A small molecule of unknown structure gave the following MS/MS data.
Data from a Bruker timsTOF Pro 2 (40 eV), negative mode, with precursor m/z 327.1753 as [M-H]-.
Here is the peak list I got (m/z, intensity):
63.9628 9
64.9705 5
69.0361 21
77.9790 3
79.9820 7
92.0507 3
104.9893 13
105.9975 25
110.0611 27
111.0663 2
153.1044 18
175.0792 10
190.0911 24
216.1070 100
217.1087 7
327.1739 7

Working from [M-H]-: M = 327.1753 + 1.0073 = 328.1826 Da.
The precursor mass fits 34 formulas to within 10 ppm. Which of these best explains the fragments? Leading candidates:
C14H22F2N6O +0.8 ppm, 85%
C16H28N2O3S +1.6 ppm, 99%
C13H29FN2O4S -1.9 ppm, 89%
C10H29N6O2PS +4.7 ppm, 98%
C9H25FN8O2S +6.3 ppm, 96%
With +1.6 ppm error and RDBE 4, C16H28N2O3S fits the fragments better than the alternatives.
How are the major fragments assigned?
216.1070 C10H18NO2S-, loss of C6H9NO
190.0911 C8H16NO2S-, loss of C8H11NO
153.1044 C8H13N2O-, loss of C8H14O2S
110.0611 C6H8NO-, loss of C10H19NO2S
105.9975 C2H4NO2S-, loss of C14H23NO
Verdict: C1CCCCC1CCS(=O)(=O)NC(C)Cc1c(C)noc1C (formula C16H28N2O3S).
